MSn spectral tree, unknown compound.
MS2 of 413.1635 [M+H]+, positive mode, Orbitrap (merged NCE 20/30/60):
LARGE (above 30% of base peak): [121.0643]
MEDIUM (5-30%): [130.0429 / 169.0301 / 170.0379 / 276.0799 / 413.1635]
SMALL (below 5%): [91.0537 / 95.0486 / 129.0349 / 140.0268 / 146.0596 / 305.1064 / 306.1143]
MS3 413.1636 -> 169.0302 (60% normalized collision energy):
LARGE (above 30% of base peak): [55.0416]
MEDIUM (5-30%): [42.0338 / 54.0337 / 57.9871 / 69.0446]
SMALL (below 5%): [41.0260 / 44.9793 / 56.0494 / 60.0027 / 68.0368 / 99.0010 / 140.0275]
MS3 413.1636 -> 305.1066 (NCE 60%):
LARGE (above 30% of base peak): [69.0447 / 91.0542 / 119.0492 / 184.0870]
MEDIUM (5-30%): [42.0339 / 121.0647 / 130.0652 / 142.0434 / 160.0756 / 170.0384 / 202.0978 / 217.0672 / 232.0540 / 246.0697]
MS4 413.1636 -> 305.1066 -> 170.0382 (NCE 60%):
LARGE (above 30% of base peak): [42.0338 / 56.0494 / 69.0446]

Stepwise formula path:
C21H25N4O3S+ -(C15H18NO2)-> C6H7N3OS+
C21H25N4O3S+ -(C7H8O)-> C14H17N4O2S+ -(C8H9NO)-> C6H8N3OS+
1. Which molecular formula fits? C21H24N4O3S
2. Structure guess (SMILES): C(NC(=O)CSc1nnc(COc2ccccc2C)n1C)c1ccc(OC)cc1
